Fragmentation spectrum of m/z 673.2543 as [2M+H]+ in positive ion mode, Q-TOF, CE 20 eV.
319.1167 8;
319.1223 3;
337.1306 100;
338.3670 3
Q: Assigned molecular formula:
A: C18H16N4O3
